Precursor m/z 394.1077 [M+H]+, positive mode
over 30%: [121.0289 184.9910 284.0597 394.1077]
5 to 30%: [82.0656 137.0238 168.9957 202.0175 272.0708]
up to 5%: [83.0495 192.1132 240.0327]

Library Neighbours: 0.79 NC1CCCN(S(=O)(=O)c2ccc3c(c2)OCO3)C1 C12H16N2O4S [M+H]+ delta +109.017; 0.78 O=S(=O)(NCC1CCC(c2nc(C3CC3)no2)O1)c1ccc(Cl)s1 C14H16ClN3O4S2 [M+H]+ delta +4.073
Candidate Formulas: C16H25FNO3PS2 (+1.7 ppm), C17H19N3O6S (+2.5 ppm), C12H17F2N7O4S (-6.8 ppm), C12H24ClNO11 (-8.6 ppm); 151 CHNOPSFCl formulas within 10 ppm
Formula: C17H19N3O6S
Name: N-{[(2R,5S)-5-(3-cyclopropyl-1,2,4-oxadiazol-5-yl)oxolan-2-yl]methyl}-1,3-dioxaindane-5-sulfonamide
Smiles: O=S(=O)(NCC1CCC(c2nc(C3CC3)no2)O1)c1ccc2c(c1)OCO2
Instrument: Bruker timsTOF Pro 2
Collision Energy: 20/40/60 eV combined
Ccs: 184.8
